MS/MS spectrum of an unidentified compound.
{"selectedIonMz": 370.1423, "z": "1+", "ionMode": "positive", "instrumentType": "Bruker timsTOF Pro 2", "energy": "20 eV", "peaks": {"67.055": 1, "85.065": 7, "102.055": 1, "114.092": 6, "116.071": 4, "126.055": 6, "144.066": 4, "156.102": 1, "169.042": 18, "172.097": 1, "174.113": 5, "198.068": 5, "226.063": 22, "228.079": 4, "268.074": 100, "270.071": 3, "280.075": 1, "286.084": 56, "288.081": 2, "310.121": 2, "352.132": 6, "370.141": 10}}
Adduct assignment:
[M+H]+
Give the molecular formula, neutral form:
C18H24ClNO5
Give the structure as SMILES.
Cc1ccc(Cl)c(OC(C)C(=O)N(CCC(=O)O)C2CCOCC2)c1
